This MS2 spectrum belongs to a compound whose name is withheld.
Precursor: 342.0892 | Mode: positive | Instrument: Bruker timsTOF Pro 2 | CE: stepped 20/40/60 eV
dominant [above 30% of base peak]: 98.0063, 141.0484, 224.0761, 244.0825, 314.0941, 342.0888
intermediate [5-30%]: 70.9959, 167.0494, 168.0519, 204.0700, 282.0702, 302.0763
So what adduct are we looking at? [M+H]+. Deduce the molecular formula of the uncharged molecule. C15H14F3N3OS. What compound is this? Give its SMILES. O=C1NCCN(Cc2cscn2)C1c1ccccc1C(F)(F)F.
